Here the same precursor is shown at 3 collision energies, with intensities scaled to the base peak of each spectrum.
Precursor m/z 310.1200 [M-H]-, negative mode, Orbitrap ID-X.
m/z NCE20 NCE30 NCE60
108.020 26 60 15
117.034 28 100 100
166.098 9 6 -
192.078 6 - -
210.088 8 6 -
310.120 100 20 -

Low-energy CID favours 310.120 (C17H16N3O3-), whereas high-energy CID favours 117.034 (C8H5O-).
FRAGMENTS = 117.034 C8H5O-; 108.020 C4H2N3O-
FORMULA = C17H17N3O3
SMILES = c1(C(=O)Nc2cnn(C3CCOCC3)c2)cc2ccccc2o1
